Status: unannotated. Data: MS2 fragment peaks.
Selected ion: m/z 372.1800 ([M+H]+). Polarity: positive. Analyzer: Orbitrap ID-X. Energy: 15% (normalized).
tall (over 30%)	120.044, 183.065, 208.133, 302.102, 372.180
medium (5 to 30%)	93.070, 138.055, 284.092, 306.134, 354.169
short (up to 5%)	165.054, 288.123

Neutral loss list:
H2O (water) to 354.169
What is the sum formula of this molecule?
C21H25NO5
Structure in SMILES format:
CCCCCOC(=O)c1ccc(NC(=O)C2C3CC4OC(=O)C2C4C3)cc1
